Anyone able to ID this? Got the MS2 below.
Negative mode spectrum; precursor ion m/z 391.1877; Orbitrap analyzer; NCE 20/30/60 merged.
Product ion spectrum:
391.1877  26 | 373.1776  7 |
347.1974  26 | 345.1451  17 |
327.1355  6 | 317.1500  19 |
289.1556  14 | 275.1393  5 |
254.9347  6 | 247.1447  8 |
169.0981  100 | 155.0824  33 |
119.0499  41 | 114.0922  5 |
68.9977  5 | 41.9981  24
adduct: [M-H]-
neutral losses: CO2 (carbon dioxide) to 347.1974; C2H6O (ethanol) to 345.1451; C3H6O2 (C3H6O2 (methyl acetate or propionic acid)) to 317.1500
formula: C20H28N2O6
groups: ester, amide, phenol, benzene ring, epoxide
smiles: CCOC(=O)C1OC1C(=O)NC(CC(C)C)C(=O)NCCc1ccc(O)cc1
name: JPM-OEt
